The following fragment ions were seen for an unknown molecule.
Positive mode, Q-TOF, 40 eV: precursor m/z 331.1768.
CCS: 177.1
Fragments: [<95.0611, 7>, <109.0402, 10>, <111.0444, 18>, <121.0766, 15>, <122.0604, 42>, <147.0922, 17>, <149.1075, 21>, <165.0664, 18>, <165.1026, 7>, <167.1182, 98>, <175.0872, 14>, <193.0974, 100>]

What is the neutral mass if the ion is [M+H]+? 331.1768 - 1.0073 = 330.1695 Da.
Candidate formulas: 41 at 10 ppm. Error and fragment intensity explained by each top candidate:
C17H22N4O3 +1.0 ppm, 100%
C14H23FN4O4 -2.5 ppm, 96%
C15H27N2O4P -4.0 ppm, 96%
C11H23N8O2P +4.1 ppm, 100%
C10H19FN10O2 +5.7 ppm, 100%
Parsimony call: C17H22N4O3 (+1.0 ppm, RDBE 9) beats C11H23N8O2P, which covers the fragments equally but needs more heteroatom kinds.
Interpretation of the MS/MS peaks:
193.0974 C10H13N2O2+, loss of C7H10N2O
167.1182 C9H15N2O+, loss of C8H8N2O2
165.0664 C8H9N2O2+, loss of C9H14N2O
149.1075 C9H13N2+, loss of C8H10N2O3
122.0604 C7H8NO+, loss of C10H15N3O2
Which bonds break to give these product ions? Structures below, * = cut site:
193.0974 *C(=O)C1CCCOC1c1nccn1C
167.1182 *C1CCCOC1c1nccn1C
165.0664 *C(=O)NCc1ccc(OC)cn1
122.0604 *Cc1ccc(OC)cn1
We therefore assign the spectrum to COc1ccc(CNC(=O)C2CCCOC2c2nccn2C)nc1, a compound of formula C17H22N4O3.
